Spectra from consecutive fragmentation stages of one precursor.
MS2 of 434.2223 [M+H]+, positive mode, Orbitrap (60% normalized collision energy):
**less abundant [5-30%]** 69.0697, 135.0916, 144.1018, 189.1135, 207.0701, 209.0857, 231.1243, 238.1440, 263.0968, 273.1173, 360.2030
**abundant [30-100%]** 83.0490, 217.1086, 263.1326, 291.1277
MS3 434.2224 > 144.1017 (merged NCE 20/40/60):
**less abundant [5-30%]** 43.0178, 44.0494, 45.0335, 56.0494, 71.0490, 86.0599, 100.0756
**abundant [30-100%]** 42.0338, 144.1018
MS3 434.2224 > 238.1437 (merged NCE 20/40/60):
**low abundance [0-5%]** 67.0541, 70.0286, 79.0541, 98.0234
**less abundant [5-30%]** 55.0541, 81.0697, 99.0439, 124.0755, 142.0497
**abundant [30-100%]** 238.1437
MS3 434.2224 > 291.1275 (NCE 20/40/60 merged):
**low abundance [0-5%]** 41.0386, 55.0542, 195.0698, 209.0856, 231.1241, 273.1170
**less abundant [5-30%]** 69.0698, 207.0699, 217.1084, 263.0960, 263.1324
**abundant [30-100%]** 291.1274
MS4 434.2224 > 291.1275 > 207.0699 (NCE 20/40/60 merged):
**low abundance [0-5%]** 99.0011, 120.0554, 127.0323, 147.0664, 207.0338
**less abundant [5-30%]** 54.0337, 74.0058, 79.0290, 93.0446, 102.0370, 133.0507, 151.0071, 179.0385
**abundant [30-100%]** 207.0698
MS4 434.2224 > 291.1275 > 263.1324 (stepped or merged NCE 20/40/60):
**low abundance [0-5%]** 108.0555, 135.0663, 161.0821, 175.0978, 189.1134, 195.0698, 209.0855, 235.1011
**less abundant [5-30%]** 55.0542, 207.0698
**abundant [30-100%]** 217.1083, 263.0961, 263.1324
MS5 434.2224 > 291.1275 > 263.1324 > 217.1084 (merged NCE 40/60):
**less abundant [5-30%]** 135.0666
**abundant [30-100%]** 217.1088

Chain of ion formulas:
C21H32N5O3S+ -(C14H18N4OS)-> C7H14NO2+
C21H32N5O3S+ -(C8H12N4S)-> C13H20NO3+
C21H32N5O3S+ -(C7H13NO2)-> C14H19N4OS+ -(C5H8O)-> C9H11N4S+
C21H32N5O3S+ -(C7H13NO2)-> C14H19N4OS+ -(CO)-> C13H19N4S+
formula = C21H31N5O3S
smiles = N1(c2ncc(N3CCC(C(=O)N4CCC5(CC4)OCCO5)CC3)cn2)CCSCC1
name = 8-{1-[2-(THIOMORPHOLIN-4-YL)PYRIMIDIN-5-YL]PIPERIDINE-4-CARBONYL}-1,4-DIOXA-8-AZASPIRO[4.5]DECANE
